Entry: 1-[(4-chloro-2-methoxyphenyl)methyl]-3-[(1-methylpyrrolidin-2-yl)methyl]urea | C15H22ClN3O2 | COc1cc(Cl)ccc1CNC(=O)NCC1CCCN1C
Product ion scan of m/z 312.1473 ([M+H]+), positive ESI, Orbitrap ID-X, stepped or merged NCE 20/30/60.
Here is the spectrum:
s, above 30% of base peak: 98.0962, 115.1226, 141.1019. m, 5-30%: 70.0649, 96.0806, 125.0151, 155.0257, 312.1476.
